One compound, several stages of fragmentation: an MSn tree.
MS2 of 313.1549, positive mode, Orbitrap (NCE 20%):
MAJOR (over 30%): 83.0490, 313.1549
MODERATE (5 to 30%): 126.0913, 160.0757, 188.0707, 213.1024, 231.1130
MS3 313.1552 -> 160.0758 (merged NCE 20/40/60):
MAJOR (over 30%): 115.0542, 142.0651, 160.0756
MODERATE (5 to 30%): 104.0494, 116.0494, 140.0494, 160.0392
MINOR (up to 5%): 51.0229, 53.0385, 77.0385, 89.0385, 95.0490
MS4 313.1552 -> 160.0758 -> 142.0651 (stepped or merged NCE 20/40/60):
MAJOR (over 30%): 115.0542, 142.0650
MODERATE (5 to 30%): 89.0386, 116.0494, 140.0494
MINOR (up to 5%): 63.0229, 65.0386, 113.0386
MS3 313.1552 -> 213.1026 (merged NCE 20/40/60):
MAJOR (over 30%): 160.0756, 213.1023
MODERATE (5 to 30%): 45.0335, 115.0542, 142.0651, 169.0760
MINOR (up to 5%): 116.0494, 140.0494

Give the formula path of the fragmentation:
C18H21N2O3+ -(C5H8O2)-> C13H13N2O+
Adduct: [M+H]+. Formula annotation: C18H20N2O3. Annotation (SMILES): Cc1cc(C(=O)N2CCOCC23CCOC3)nc2ccccc12.
